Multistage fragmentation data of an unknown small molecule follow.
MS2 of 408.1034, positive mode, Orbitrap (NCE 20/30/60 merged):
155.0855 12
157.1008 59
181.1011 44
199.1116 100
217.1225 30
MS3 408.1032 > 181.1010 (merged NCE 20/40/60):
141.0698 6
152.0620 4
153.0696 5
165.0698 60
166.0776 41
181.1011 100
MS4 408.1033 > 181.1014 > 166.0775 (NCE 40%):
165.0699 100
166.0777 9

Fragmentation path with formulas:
C20H23ClNO4S+ -(C6H10ClNO4S)-> C14H13+ -(CH3)-> C13H10+
{"adduct": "[M+H]+", "formula": "C20H22ClNO4S", "name": "terutroban", "smiles": "Cc1ccc2c(c1CCC(=O)O)CCC(NS(=O)(=O)c1ccc(Cl)cc1)C2"}
